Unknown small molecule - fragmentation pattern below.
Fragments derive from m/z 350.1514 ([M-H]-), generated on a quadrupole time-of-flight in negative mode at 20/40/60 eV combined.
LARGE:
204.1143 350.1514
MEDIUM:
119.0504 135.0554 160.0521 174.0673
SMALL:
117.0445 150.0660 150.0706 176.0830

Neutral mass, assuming [M-H]-: 350.1514 + 1.0073 = 351.1587 Da.
Of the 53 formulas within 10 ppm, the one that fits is C20H21N3O3 (+1.1 ppm, RDBE 12).
Fragment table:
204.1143 C11H14N3O-, loss of C9H6O2
174.0673 C9H8N3O-, loss of C11H12O2
160.0521 C8H6N3O-, loss of C12H14O2
135.0554 C7H7N2O-, loss of C13H13NO2
119.0504 C8H7O-, loss of C12H13N3O2
Spectrum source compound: NC(=O)c1ccc(N2CCCC2)c(NC(=O)C2Cc3ccccc3O2)c1, C20H21N3O3.
